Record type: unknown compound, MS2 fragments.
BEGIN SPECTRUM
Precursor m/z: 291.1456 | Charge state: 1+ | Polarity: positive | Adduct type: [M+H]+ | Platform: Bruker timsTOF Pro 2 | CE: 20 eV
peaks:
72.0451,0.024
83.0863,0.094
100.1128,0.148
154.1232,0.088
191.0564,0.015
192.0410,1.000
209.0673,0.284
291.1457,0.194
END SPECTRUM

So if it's [M+H]+, the molecule itself is 291.1456 - 1.0073 = 290.1383 Da.
Accurate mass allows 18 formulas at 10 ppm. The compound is C14H18N4O3 (+1.5 ppm, 8 rings plus double bonds).
Assign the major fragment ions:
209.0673 C8H9N4O3+, loss of C6H10
192.0410 C8H6N3O3+, loss of C6H13N
154.1232 C9H16NO+, loss of C5H3N3O2
100.1128 C6H14N+, loss of C8H5N3O3
83.0863 C6H11+, loss of C8H8N4O3
Result: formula C14H18N4O3, SMILES N#Cc1cn(CCC(=O)NC2CCCCC2)c(=O)[nH]c1=O
